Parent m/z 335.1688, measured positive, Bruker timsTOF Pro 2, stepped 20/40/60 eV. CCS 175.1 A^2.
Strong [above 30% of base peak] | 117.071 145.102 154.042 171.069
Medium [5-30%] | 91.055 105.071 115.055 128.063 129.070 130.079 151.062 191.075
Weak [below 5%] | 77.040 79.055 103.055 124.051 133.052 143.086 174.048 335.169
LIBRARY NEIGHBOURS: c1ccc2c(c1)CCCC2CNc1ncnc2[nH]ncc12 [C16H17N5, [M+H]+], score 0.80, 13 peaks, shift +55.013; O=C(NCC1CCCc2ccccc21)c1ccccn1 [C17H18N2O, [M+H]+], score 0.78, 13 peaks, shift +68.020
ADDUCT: [M+H]+
NEUTRAL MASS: 334.1605
CANDIDATE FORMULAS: C16H25ClF2N2O (-2.5 ppm), C17H20F2N4O (+3.0 ppm), C17H28F2S2 (+4.4 ppm), C8H24ClFN8O3 (-8.6 ppm), C11H25ClF2N4O3 (+9.6 ppm); 36 CHNOPSFCl formulas within 10 ppm
FORMULA: C17H20F2N4O
SMILES: Cc1cccc(C2(NC(=O)Nc3cnn(C)c3C(F)F)CCC2)c1
